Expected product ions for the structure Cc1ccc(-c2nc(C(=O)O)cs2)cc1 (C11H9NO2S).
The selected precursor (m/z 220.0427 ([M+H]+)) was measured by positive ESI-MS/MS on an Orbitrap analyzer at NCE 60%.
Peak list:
# Minor (≤ 5 %)
136.0213
# Moderate (5–30 %)
174.0368 [C10H8NS+] 159.0135 [C9H5NS+] 147.0256 142.0647 117.0568 103.0537 91.0538 [C7H7+] 84.9739
# Major (> 30 %)
130.0648 56.9791
